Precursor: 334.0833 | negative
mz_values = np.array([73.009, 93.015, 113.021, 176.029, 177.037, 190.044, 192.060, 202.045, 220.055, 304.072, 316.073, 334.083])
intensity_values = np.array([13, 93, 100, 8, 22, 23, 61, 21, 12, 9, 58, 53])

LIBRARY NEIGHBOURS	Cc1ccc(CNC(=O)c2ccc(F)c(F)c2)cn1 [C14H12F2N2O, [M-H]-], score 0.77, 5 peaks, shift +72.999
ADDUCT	[M-H]-
FORMULA	C16H15F2N3OS
SMILES	OCCn1nc(-c2cccs2)cc1NCc1cc(F)ccc1F
INSTRUMENT	Bruker timsTOF Pro 2
COLLISION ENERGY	stepped 20/40/60 eV
CCS	178.8
